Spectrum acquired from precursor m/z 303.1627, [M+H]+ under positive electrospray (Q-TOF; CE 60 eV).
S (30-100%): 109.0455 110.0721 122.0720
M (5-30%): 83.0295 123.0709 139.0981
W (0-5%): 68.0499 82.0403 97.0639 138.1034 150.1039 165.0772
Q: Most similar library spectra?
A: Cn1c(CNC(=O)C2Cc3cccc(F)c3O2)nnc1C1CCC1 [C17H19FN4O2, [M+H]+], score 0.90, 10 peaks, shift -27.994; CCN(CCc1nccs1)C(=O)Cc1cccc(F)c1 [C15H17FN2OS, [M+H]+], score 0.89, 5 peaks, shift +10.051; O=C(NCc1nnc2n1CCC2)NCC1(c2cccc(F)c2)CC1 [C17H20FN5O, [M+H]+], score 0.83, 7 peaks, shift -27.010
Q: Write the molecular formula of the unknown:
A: C16H19FN4O
Q: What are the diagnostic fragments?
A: 109.0455 = fluorobenzyl
Q: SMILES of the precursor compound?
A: Cn1c(CNC(=O)Cc2cccc(F)c2)nnc1C1CCC1
